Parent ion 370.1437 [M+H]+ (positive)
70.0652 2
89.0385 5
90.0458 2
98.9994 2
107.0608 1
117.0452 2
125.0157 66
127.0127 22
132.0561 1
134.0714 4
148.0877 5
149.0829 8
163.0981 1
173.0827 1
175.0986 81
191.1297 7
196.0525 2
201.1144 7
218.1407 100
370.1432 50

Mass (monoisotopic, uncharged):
369.1356
Formulas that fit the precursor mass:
C19H20ClN5O (+2.1 ppm), C14H28NO6PS (-2.9 ppm), C13H21F2N3O7 (+4.5 ppm), C15H22F3NO6 (-9.5 ppm); 88 CHNOPSFCl formulas within 10 ppm
Neutral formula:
C19H20ClN5O
Are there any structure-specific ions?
125.0157 = chlorobenzyl
Present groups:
amide, nitrile, benzene ring, piperazine, aryl chloride
Suggested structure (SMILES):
Cc1nnc(N2CCN(C(=O)Cc3ccccc3Cl)CC2)c(C#N)c1C
Name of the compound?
3-{4-[2-(2-chlorophenyl)acetyl]piperazin-1-yl}-5,6-dimethylpyridazine-4-carbonitrile
Instrument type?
Bruker timsTOF Pro 2
CE:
stepped 20/40/60 eV
Collision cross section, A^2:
173.6
